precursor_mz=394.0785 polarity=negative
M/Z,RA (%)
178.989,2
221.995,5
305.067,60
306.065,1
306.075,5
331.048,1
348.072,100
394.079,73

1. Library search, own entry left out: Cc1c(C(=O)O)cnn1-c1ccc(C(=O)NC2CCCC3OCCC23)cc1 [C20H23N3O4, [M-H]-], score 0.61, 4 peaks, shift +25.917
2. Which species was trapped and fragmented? [M+HCOO]-
3. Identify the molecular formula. C14H15ClF3N3O2
4. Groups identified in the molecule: amide, urea, benzene ring, piperidine, trifluoromethyl, aryl chloride
5. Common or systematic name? {1-[3-chloro-5-(trifluoromethyl)benzoyl]piperidin-4-yl}urea
6. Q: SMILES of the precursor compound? C1(NC(N)=O)CCN(C(=O)c2cc(Cl)cc(C(F)(F)F)c2)CC1
7. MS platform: Bruker timsTOF Pro 2
8. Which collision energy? 20 eV
9. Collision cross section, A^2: 187.7
